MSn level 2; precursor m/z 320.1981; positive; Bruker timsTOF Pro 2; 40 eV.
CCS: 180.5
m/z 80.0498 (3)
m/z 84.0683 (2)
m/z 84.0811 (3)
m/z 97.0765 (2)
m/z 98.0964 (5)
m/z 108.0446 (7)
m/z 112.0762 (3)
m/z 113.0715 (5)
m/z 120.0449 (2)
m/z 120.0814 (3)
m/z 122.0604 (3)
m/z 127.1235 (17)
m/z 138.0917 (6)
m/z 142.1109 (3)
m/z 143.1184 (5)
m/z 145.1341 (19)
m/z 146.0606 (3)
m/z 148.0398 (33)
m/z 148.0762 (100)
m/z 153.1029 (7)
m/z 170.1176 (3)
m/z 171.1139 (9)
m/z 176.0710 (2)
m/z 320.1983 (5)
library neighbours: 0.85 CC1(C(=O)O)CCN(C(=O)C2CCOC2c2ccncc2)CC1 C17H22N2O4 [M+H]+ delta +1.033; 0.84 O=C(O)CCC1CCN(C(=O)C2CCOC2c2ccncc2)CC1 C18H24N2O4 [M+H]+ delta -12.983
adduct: [M+H]+
neutral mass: 319.1896
candidate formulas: C10H25N9OS (+1.7 ppm), C17H25N3O3 (+3.9 ppm), C14H26F5NO (-8.2 ppm), C10H22FN9O2 (+8.7 ppm), C22H25NO (-8.7 ppm); 18 CHNOPSFCl formulas within 10 ppm
formula: C17H25N3O3
smiles: CC(O)CN1CCN(C(=O)C2CCOC2c2ccncc2)CC1
